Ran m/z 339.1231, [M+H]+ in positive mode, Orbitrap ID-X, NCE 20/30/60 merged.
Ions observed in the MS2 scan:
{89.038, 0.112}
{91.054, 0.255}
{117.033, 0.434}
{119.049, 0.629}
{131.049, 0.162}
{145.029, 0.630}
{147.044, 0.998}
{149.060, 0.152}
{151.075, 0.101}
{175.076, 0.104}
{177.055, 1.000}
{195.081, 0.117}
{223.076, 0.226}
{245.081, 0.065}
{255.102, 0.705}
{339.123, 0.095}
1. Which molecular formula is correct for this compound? C20H18O5
2. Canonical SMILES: COc1cc(C=CC(=O)CC(=O)C=Cc2ccc(O)cc2)ccc1O
3. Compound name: Demethoxycurcumin
